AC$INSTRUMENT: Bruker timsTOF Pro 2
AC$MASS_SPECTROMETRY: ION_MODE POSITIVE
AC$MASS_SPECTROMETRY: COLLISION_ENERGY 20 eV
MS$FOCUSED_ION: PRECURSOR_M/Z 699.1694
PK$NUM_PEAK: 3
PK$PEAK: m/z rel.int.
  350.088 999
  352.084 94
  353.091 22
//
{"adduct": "[2M+H]+", "formula": "C17H19NO3S2", "fragments": "350.088 C17H20NO3S2+", "rdbe": "9"}
